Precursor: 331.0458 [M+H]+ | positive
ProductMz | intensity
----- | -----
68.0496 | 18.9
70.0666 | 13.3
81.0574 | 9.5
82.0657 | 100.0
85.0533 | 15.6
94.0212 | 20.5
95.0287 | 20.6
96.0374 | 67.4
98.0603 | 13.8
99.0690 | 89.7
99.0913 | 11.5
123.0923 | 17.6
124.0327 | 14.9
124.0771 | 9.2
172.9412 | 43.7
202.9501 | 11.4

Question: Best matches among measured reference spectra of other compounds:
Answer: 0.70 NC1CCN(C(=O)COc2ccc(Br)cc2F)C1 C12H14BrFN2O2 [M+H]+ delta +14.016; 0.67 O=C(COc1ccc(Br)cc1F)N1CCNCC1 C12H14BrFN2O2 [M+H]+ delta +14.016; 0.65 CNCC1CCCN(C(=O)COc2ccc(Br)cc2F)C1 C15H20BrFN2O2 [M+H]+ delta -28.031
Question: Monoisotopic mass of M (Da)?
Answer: 330.0379
Question: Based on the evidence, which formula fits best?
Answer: C13H16BrFN2O2
Question: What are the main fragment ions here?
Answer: 172.9412 C6H3BrF+, 99.0690 C5H9NO+, 96.0374 C6H5F+, 95.0287 C6H4F+, 82.0657 C5H8N+
Question: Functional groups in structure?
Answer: amide; secondary amine; benzene ring; aryl fluoride; aryl bromide
Question: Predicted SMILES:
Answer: O=C(COc1ccc(Br)cc1F)N1CCCNCC1
Question: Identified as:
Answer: 2-(4-bromo-2-fluorophenoxy)-1-(1,4-diazepan-1-yl)ethan-1-one
Question: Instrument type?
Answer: Bruker timsTOF Pro 2
Question: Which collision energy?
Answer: 60 eV
Question: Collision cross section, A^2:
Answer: 167.2
